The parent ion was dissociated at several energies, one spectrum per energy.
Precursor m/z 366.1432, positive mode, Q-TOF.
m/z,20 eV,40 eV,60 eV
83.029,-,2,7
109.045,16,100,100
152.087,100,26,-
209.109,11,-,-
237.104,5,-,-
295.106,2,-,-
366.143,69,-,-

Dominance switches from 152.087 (C9H11FN+) to 109.045 (C7H6F+) across the collision energy range.
ADDUCT	[M+H]+
FRAGMENTS	209.109 C11H14FN2O+, 152.087 C9H11FN+, 109.045 C7H6F+
FORMULA	C18H18F3N3O2
SMILES	CN(CC(=O)NCC(=O)Nc1ccc(F)c(F)c1)Cc1ccccc1F
NAME	N-{[(3,4-difluorophenyl)carbamoyl]methyl}-2-{[(2-fluorophenyl)methyl](methyl)amino}acetamide
